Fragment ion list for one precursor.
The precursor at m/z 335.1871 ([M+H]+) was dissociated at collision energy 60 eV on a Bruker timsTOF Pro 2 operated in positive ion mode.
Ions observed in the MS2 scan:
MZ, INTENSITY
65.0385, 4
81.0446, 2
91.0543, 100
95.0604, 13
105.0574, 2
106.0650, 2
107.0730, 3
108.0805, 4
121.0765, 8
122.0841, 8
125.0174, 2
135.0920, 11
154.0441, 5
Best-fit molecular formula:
C20H22N4O
Output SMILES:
CC(=O)Nc1cc(NCc2cnn(Cc3ccccc3)c2)ccc1C
